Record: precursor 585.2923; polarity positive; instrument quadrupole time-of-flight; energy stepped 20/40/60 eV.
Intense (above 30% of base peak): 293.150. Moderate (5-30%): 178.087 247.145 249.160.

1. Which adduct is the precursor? [2M+H]+
2. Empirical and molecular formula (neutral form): C15H20N2O4
3. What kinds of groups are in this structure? carboxylic acid; amide; pyridine; pyrrolidine
4. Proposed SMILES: CC(C)Cc1cc(C(=O)N2CCCC2C(=O)O)cc(O)n1
